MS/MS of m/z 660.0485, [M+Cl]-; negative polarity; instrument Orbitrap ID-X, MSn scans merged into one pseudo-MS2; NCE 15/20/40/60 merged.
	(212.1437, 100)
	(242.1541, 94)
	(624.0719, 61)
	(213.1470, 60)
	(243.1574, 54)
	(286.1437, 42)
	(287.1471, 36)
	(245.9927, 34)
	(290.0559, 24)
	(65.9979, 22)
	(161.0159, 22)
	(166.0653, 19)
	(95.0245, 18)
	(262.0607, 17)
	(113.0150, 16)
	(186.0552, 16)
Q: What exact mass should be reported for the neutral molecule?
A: 625.0815
Q: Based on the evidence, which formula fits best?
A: C26H17ClF9N3O3
Q: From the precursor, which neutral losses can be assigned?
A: ClH (hydrogen chloride) to 624.0719
Q: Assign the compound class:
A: Naphthalenecarboxylic acids and derivatives
Q: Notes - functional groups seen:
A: amide; benzene ring; trifluoromethyl; aryl chloride
Q: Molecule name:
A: Afoxolaner
Q: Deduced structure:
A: O=C(CNC(=O)c1ccc(C2=NOC(c3cc(Cl)cc(C(F)(F)F)c3)(C(F)(F)F)C2)c2ccccc12)NCC(F)(F)F
